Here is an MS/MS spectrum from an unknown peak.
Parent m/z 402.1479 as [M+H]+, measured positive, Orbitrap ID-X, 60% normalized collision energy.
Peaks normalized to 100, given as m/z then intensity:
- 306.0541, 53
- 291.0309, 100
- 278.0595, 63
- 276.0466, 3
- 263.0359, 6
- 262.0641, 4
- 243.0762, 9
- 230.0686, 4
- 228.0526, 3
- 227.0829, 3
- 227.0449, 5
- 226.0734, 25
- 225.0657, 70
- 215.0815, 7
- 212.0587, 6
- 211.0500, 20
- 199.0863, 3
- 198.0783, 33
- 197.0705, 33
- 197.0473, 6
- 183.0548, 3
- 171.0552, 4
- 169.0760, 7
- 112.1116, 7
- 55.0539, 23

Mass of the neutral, [M+H]+ basis: 402.1479 - 1.0073 = 401.1406 Da
For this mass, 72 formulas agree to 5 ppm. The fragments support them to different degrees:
C20H23N3O4S -0.8 ppm, 98%
C11H25FN7O4PS -1.0 ppm, 93%
C18H17F2N7O2 -1.4 ppm, 72%
The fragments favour C20H23N3O4S (-0.8 ppm; RDBE 11).
Annotated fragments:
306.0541 C13H12N3O4S+, loss of C7H12
291.0309 C12H9N3O4S+, loss of C8H15
278.0595 C12H12N3O3S+, loss of C8H12O
226.0734 C13H10N2O2+, loss of C7H14NO2S
225.0657 C13H9N2O2+, loss of C7H15NO2S
211.0500 C12H7N2O2+, loss of C8H17NO2S
197.0705 C12H9N2O+, loss of C8H15NO3S
112.1116 C7H14N+, loss of C13H10N2O4S
55.0539 C4H7+, loss of C16H17N3O4S
Output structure CN1C(=O)c2cc(S(=O)(=O)NC3CCCCCC3)ccc2Oc2cccnc21, formula C20H23N3O4S.
